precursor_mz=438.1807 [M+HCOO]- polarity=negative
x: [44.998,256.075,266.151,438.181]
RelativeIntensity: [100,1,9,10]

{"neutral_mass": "393.1819", "formula": "C20H28ClN3O3", "fragments": "266.151 C13H20N3O3-", "rdbe": "8", "smiles": "C1CN(C(=O)NCC2CCN(C(C)=O)CC2)CC1(O)Cc1cccc(Cl)c1", "name": "N-[(1-acetylpiperidin-4-yl)methyl]-3-[(3-chlorophenyl)methyl]-3-hydroxypyrrolidine-1-carboxamide", "instrument": "Orbitrap ID-X", "collision_energy": "15% (normalized)"}
